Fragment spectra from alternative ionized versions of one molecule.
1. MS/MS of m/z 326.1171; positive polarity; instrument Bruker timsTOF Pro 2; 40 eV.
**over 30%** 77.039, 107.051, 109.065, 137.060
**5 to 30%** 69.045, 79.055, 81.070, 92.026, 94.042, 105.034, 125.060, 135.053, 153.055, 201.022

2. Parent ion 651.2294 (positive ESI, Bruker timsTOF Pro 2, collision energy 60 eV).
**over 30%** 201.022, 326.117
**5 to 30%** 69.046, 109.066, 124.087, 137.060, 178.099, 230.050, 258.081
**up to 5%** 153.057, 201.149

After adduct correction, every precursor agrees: 325.1098 from 326.1171 as [M+H]+; 325.1111 from 651.2294 as [2M+H]+.
Formula	C14H19N3O4S
Fragments	from the [2M+H]+ precursor, 326.117 C14H20N3O4S+, 137.060 C8H9O2+, 124.087 C6H10N3+, 109.066 C7H9O+, 69.046 C3H5N2+
Smiles	n1(CCCNS(=O)(=O)c2cc(OC)ccc2OC)ccnc1
